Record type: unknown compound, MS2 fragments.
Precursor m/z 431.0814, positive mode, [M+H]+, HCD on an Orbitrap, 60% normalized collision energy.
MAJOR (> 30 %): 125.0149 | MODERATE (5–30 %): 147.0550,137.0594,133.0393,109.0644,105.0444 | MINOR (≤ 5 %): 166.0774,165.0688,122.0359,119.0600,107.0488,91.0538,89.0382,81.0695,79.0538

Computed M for [M+H]+: 431.0814 - 1.0073 = 430.0741
Taking C21H19ClN2O4S from the 166 candidates at 5 ppm (-3.0 ppm error, RDBE 13).
Peak-by-peak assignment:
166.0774 C13H10+, loss of C8H10ClN2O4S
147.0550 C8H7N2O+, loss of C13H13ClO3S
137.0594 C8H9O2+, loss of C13H11ClN2O2S
133.0393 C7H5N2O+, loss of C14H15ClO3S
125.0149 C7H6Cl+, loss of C14H14N2O4S; chlorobenzyl
109.0644 C7H9O+, loss of C14H11ClN2O3S
91.0538 C7H7+, loss of C14H13ClN2O4S; benzyl/tropylium
Substructures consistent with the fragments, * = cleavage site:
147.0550 *NN=Cc1cccc(OC)c1*
137.0594 *COc1c(*)cccc1OC
125.0149 *Cc1cccc(Cl)c1
91.0538 *Cc1cccc(*)c1
The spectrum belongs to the C21H19ClN2O4S compound COc1cccc(C=NNS(=O)(=O)c2ccccc2)c1OCc1cccc(Cl)c1.
